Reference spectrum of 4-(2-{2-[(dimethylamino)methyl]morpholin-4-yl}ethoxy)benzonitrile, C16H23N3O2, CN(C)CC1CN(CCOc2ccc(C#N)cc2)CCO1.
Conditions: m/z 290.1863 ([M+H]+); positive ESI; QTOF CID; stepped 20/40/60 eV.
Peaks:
S, >30%	290.1866
M, 5-30%	245.1288 219.1134 203.1181 146.0604 112.0761 118.0653 189.1030
W, <5%	116.0497 102.0341 91.0541 201.1029 128.0495 98.0966 119.0492 84.0811
CCS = 165.9
